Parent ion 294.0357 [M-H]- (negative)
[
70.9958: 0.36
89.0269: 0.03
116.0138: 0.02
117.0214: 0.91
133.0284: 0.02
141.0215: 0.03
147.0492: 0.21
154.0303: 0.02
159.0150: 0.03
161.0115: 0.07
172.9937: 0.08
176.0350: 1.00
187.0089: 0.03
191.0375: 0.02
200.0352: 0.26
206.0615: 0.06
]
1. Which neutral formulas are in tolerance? C12H10FN3O3S (+1.0 ppm), C7H13F4N3OS2 (-2.2 ppm), C12H13N3O2S2 (-6.6 ppm), C10H10ClN7S (+7.7 ppm), C10H14ClNO7 (-9.8 ppm); 59 CHNOPSFCl formulas within 10 ppm
2. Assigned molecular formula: C12H10FN3O3S
3. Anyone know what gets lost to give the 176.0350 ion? C3H3FN2S
4. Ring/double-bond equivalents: 9
5. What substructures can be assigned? ester, amide, methoxy, benzene ring, aryl fluoride
6. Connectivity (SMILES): COC(=O)c1ccc(F)c(NC(=O)c2snnc2C)c1
7. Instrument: Bruker timsTOF Pro 2
8. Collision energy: 40 eV
9. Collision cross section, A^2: 164.4
